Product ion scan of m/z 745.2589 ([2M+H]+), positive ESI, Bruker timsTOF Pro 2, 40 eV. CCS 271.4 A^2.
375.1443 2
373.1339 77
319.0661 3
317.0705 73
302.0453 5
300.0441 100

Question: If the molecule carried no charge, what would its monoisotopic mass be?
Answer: 372.1256
Question: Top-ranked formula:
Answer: C18H20N4O3S
Question: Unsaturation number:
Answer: 11
Question: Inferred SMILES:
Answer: CC(C)(C)NC(=O)c1ccc(NS(=O)(=O)c2c[nH]c3ncccc23)cc1
